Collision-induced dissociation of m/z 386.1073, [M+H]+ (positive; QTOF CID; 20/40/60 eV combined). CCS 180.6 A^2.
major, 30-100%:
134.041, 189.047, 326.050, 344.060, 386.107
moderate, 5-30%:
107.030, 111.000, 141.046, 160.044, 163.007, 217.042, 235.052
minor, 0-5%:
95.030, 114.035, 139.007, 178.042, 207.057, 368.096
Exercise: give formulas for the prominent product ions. 344.060 C17H12ClFN3O2+; 326.050 C17H10ClFN3O+
m/z 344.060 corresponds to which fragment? C17H12ClFN3O2+
Neutral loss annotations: C3H6 (propene) to 344.060
What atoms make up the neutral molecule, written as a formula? C20H17ClFN3O2
IHD? 13
Molecular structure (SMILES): CC(C)N(C(=O)c1nn(-c2cccc(F)c2)ccc1=O)c1ccc(Cl)cc1
